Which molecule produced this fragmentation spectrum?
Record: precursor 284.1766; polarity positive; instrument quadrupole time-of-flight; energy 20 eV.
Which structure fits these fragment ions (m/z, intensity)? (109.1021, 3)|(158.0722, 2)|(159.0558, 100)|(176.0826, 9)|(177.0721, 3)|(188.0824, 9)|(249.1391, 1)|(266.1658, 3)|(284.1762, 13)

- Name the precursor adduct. [M+H]+
- Monoisotopic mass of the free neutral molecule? 283.1685
- Which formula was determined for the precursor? C17H22N3O+
- Which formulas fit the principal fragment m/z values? 188.0824 C10H10N3O+, 176.0826 C9H10N3O+, 159.0558 C9H7N2O+
- Can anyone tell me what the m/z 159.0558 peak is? C9H7N2O+
- what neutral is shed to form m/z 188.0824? C7H12
- Based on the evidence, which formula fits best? C17H21N3O
- Double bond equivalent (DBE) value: 9
- Functional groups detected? amide, benzene ring, imidazole
- Canonical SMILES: Cc1nc2c(C(=O)NCC3(C4CC4)CCC3)cccc2[nH]1
